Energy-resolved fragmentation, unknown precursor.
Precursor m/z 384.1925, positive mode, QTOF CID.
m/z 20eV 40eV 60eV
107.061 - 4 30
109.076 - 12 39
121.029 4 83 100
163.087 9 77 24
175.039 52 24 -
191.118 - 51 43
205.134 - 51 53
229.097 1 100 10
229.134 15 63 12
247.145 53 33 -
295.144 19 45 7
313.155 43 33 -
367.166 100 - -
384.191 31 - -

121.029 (C7H5O2+) becomes the base peak at high energy, while 367.166 (C21H23N2O4+) holds that role at low energy.
Question: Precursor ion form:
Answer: [M+H]+
Question: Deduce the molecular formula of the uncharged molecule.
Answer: C21H25N3O4
Question: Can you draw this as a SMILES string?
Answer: NC(=O)c1ccccc1OCCC(=O)Nc1ccc(NC2CCOCC2)cc1
Question: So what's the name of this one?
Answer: 2-[2-({4-[(oxan-4-yl)amino]phenyl}carbamoyl)ethoxy]benzamide
